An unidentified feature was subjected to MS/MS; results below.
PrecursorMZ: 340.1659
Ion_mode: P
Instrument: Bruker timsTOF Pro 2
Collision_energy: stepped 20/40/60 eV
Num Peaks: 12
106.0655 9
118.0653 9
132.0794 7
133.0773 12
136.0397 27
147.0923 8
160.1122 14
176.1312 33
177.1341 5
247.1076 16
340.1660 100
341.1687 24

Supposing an [M+H]+ ion, M works out to 340.1659 - 1.0073 = 339.1586 Da.
Of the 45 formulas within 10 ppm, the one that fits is C19H21N3O3 (+1.0 ppm, RDBE 11).
The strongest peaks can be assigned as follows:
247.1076 C13H15N2O3+, loss of C6H7N
176.1312 C11H16N2+, loss of C8H6NO3
160.1122 C11H14N+, loss of C8H8N2O3
147.0923 C9H11N2+, loss of C10H11NO3
136.0397 C7H6NO2+, loss of C12H16N2O
133.0773 C8H9N2+, loss of C11H13NO3
132.0794 C9H10N+, loss of C10H12N2O3
118.0653 C8H8N+, loss of C11H14N2O3
106.0655 C7H8N+, loss of C12H14N2O3
Structural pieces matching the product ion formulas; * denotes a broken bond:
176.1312 *N1CCCCCC1c1ccncc1
160.1122 *CCCCCC(*)c1ccncc1
136.0397 *c1cccc(C(=O)OC)n1
132.0794 *CCCC(*)c1ccncc1
Our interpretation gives methyl 6-[2-(pyridin-4-yl)azepane-1-carbonyl]pyridine-2-carboxylate (C19H21N3O3): COC(=O)c1cccc(C(=O)N2CCCCCC2c2ccncc2)n1
